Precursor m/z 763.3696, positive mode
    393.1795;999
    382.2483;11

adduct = [2M+Na]+
formula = C21H26N2O4
fragments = 393.1795 C21H26N2NaO4+
instrument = Bruker timsTOF Pro 2
collision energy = stepped 20/40/60 eV
ccs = 287.3
